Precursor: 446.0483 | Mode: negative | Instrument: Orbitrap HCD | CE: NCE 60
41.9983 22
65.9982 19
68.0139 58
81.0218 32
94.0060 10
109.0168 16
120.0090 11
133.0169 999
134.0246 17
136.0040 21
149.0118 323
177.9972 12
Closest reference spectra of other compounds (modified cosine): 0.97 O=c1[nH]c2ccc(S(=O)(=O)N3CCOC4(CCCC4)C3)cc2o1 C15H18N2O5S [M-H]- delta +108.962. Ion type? [M-H]-. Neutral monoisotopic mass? 447.0559. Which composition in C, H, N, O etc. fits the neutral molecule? C19H17N3O6S2. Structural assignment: COc1ccc(CN(c2nccs2)S(=O)(=O)c2ccc3[nH]c(=O)oc3c2)c(OC)c1.
